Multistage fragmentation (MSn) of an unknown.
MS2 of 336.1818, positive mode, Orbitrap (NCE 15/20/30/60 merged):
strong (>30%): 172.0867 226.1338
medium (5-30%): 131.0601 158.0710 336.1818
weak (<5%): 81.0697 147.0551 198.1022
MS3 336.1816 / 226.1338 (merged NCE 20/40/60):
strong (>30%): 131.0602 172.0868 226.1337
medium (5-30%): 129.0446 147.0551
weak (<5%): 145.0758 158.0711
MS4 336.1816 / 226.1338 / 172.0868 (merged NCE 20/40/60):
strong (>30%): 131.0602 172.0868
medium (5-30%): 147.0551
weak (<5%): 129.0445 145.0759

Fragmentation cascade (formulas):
C19H22N5O+, minus C5H6N2O gives C14H16N3+, minus C4H6 gives C10H10N3+
Adduct	[M+H]+
Formula	C19H21N5O
Smiles	Cc1cnc(OCC2CCCN(c3cnc4ccccc4n3)C2)nc1
